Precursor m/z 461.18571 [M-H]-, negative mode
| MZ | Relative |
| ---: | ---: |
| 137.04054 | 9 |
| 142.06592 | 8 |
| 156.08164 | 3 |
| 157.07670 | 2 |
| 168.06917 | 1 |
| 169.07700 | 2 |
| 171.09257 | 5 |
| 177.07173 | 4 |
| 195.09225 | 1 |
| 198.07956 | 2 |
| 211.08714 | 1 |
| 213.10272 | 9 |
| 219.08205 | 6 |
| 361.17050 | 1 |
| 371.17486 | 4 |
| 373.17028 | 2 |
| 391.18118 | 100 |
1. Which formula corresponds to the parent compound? C25H26F4N2O2
2. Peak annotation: 391.18118 C22H23F4N2-; 213.10272 C13H13N2O-; 171.09257 C11H11N2-; 142.06592 C10H8N-; 137.04054 C8H6FO-
3. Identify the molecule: Mapracorat
4. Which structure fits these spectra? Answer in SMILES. Cc1ccc2c(NCC(O)(CC(C)(C)c3cc(F)cc4c3OCC4)C(F)(F)F)cccc2n1
5. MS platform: Orbitrap ID-X, MSn scans merged into one pseudo-MS2
6. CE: merged NCE 15/20/40/60
